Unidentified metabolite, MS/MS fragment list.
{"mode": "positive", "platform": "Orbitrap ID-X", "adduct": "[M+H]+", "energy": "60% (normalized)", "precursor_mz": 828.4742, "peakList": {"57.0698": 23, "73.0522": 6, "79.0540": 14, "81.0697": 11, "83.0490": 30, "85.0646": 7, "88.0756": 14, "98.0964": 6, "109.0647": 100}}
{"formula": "C42H69NO15", "class": "Organic oxygen compounds > Organooxygen compounds > Carbohydrates and carbohydrate conjugates", "groups": "ester; lactone; aldehyde; alcohol; methoxy; tertiary amine", "smiles": "COC1C(OC(C)=O)CC(=O)OC(C)CC=CC=CC(O)C(C)CC(CC=O)C1OC1OC(C)C(OC2CC(C)(O)C(OC(=O)CC(C)C)C(C)O2)C(N(C)C)C1O", "name": "josamycin"}
